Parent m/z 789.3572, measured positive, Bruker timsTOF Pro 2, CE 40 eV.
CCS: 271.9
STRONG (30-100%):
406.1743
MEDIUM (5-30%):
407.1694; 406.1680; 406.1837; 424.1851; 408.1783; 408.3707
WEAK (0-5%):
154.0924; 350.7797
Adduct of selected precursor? [2M+Na]+. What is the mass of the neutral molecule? 383.1845. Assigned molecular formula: C21H25N3O4. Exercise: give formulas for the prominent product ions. 406.1743 C21H25N3NaO4+.
